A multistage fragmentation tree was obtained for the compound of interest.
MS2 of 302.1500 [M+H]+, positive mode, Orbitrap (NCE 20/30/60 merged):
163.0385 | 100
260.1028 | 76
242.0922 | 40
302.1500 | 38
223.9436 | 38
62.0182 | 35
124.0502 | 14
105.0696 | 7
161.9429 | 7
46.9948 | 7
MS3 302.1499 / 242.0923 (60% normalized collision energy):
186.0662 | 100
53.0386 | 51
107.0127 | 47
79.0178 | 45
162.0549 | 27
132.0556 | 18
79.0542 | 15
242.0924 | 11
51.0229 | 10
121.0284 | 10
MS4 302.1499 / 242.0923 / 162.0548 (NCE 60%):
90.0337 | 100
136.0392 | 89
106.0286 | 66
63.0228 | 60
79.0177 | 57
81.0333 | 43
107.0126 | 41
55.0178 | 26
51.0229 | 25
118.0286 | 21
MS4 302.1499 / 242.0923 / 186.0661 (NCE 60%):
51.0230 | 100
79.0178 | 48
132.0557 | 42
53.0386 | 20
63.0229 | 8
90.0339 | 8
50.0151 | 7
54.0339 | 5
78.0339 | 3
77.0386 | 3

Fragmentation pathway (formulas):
C16H20N3O3+, minus C3H8O gives C13H12N3O2+, minus C4H4N2 gives C9H8NO2+
C16H20N3O3+, minus C3H8O gives C13H12N3O2+, minus C3H4O gives C10H8N3O+
- Formula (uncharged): C16H19N3O3
- Translate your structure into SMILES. Cc1cc(NC(=O)c2ccc3c(c2)OCCO3)n(C(C)C)n1
